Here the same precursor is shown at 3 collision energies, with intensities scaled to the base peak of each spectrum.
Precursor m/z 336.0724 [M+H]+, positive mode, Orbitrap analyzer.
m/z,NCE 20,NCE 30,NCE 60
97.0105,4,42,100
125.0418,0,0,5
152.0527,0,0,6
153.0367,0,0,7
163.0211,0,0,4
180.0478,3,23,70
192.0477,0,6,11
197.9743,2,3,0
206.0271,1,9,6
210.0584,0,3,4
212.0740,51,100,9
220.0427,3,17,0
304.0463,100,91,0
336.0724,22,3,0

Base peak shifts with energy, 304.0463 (C15H14NO2S2+) first, then 97.0105 (C5H5S+) at the top of the ramp.
FORMULA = C16H17NO3S2
SMILES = COC(=O)c1c(NC(=O)Cc2cccs2)sc2c1CCCC2
